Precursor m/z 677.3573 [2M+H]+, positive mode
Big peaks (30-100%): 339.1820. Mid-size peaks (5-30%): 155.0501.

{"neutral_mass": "338.1743", "formula": "C19H22N4O2", "fragments": "339.1820 C19H23N4O2+, 155.0501 C11H7O+", "smiles": "CN(C)Cc1nc(C(C)(C)NC(=O)c2cccc3ccccc23)no1", "instrument": "Bruker timsTOF Pro 2", "collision_energy": "20/40/60 eV combined", "ccs": "259.2"}
